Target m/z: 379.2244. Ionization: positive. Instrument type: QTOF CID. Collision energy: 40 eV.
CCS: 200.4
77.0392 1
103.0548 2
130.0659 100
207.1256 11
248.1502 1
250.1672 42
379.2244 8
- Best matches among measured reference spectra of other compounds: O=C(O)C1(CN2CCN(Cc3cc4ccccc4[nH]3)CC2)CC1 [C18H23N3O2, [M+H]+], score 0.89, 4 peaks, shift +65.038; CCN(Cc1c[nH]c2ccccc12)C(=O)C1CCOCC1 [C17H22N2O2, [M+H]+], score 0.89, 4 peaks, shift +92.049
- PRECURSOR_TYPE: [M+H]+
- Candidate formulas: C18H35O6P (0.0 ppm), C21H26N6O (+0.8 ppm), C26H28F2 (+3.2 ppm), C19H31N4O2P (-3.5 ppm), C17H31F5O3 (-5.8 ppm); 47 CHNOPSFCl formulas within 10 ppm
- Candidate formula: C21H26N6O
- Give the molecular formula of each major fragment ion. 250.1672 C12H20N5O+, 207.1256 C10H15N4O+, 130.0659 C9H8N+
- Give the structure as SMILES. c1cc(CN2CCN(c3cc(N4CCOCC4)ncn3)CC2)c2cc[nH]c2c1
